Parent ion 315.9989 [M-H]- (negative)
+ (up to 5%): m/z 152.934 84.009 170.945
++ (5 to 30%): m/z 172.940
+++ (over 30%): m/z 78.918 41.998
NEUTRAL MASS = 317.0063
FORMULA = C12H13BrFNO3
PRECURSOR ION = C12H12BrFNO3-
SMILES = O=C(NC1(CO)CCOC1)c1ccc(Br)cc1F
INSTRUMENT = Orbitrap ID-X
COLLISION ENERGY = NCE 60
